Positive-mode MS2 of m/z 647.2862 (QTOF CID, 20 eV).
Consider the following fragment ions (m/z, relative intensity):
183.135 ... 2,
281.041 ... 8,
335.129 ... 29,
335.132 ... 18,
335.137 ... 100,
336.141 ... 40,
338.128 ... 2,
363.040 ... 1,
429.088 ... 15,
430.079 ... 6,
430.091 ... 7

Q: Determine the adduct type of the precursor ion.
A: [2M+Na]+
Q: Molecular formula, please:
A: C18H20N2O3
Q: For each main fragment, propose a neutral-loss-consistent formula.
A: 335.137 C18H20N2NaO3+
Q: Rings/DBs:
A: 10
Q: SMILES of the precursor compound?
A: c1(OCC)ccc2c(c1)CN(C(=O)c1c[nH]c(C)cc1=O)CC2
